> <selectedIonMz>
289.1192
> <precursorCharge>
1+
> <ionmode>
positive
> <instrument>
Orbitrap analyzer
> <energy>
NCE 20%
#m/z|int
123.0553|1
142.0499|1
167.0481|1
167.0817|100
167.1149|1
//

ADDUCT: [M+H]+
CANDIDATE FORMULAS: C8H22ClN4O3P (+0.4 ppm), C15H22ClFS (+1.5 ppm), C13H21O5P (-2.6 ppm), C15H16N2O4 (+3.2 ppm), C13H18F2N2OS (+3.9 ppm); 18 CHNOPSFCl formulas within 5 ppm
FORMULA: C15H16N2O4
PRECURSOR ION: C15H17N2O4+
FRAGMENTS: 167.0817 C8H11N2O2+
GROUPS: amide; phenol; benzene ring
SMILES: CCc1ocnc1C(=O)N1CCOc2cc(O)ccc2C1
